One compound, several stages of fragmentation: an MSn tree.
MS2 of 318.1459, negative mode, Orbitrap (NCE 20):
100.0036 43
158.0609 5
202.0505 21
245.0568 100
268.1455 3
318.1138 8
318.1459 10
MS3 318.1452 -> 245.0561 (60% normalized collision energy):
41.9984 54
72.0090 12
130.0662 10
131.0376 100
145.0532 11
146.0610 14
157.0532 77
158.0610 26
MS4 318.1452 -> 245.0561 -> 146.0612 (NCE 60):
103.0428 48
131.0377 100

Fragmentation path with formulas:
C16H20N3O4- -(C4H11N)-> C12H9N2O4- -(C3HNO3)-> C9H8NO-
ADDUCT	[M-H]-
FORMULA	C16H21N3O4
SMILES	CC(C)N(C)C(=O)NC(Cc1c[nH]c2ccc(O)cc12)C(=O)O
